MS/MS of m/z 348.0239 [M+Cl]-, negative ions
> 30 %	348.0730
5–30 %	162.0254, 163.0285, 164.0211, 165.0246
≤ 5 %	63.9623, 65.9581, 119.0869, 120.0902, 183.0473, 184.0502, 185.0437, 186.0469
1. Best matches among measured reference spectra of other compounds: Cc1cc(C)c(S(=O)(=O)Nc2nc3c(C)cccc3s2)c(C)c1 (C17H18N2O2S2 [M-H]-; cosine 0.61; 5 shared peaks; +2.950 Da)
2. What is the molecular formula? C12H9F6NO2
3. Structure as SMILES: FC(F)(F)c1cc(C2OC(=O)NC2C)cc(C(F)(F)F)c1
4. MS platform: Orbitrap ID-X
5. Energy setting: stepped or merged NCE 20/45/60
